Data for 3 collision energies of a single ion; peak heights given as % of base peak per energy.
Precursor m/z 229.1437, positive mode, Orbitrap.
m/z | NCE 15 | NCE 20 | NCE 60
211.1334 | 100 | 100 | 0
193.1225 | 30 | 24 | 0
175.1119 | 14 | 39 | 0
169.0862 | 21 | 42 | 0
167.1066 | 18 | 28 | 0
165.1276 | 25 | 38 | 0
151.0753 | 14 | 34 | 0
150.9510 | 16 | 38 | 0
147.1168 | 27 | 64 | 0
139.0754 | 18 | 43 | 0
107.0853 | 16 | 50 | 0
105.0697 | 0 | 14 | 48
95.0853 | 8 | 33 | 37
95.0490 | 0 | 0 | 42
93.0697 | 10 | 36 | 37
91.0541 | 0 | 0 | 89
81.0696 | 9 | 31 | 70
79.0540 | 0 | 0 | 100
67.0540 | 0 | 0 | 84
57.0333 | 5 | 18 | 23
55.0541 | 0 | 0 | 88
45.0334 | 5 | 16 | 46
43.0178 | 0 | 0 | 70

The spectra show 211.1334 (C12H19O3+) as the strongest signal at low energy, with 79.0540 (C6H7+) taking its place at high energy.
Which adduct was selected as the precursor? [M+H]+. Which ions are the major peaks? 211.1334 C12H19O3+; 193.1225 C12H17O2+; 175.1119 C12H15O+; 169.0862 C9H13O3+; 167.1066 C10H15O2+; 165.1276 C11H17O+; 151.0753 C9H11O2+; 147.1168 C11H15+. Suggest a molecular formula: C12H20O4. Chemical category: Fatty Acyls / Fatty alcohols. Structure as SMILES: CC1=C(CCCCC(O)C(C)O)COC1=O.
